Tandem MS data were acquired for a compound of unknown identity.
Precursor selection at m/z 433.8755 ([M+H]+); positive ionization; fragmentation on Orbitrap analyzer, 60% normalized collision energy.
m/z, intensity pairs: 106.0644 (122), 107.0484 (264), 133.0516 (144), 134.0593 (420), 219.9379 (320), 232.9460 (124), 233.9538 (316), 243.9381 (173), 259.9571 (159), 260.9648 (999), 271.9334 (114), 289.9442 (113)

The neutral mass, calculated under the [M+H]+ assumption, is 433.8755 - 1.0073 = 432.8682 Da.
Allowing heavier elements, C9H9I2NO3 fits at +2.4 ppm (RDBE 5).
Explaining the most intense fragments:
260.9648 C8H8INO+, loss of CH2IO2
259.9571 C8H7INO+, loss of CH3IO2
243.9381 C8H5IO+, loss of CH5INO2
233.9538 C7H7IO+, loss of C2H3INO2
219.9379 C6H5IO+, loss of C3H5INO2
Everything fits 3,5-Diiodo-L-tyrosine, C9H9I2NO3, SMILES NC(Cc1cc(I)c(O)c(I)c1)C(=O)O.
Known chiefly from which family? Hominidae
